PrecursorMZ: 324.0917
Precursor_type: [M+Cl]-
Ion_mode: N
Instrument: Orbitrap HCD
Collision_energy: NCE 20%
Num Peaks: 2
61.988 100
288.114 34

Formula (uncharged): C18H15N3O. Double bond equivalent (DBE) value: 13. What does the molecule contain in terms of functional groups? amide, benzene ring. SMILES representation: C(NC(=O)c1cnnc(-c2ccccc2)c1)c1ccccc1.
